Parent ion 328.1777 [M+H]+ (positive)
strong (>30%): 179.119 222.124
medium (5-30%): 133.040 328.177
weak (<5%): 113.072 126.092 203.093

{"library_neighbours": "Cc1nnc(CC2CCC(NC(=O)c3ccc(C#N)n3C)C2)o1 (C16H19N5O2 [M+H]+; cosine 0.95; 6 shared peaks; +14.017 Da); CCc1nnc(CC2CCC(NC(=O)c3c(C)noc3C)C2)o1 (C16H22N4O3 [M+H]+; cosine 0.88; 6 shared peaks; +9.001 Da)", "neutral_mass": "327.1695", "candidate_formulas": "C17H21N5O2 (+2.7 ppm), C9H25N7O4S (+4.7 ppm), C9H26ClN9S (-4.9 ppm); 30 CHNOPSFCl formulas within 10 ppm", "formula": "C17H21N5O2", "fragments": "222.124 C11H16N3O2+; 179.119 C10H15N2O+; 133.040 C7H5N2O+", "groups": "amide, nitrile", "smiles": "CCc1nnc(CC2CCC(NC(=O)c3ccc(C#N)n3C)C2)o1", "name": "5-cyano-N-[(1S,3R)-3-[(5-ethyl-1,3,4-oxadiazol-2-yl)methyl]cyclopentyl]-1-methyl-1H-pyrrole-2-carboxamide", "instrument": "Bruker timsTOF Pro 2", "collision_energy": "20 eV", "ccs": "182.5"}
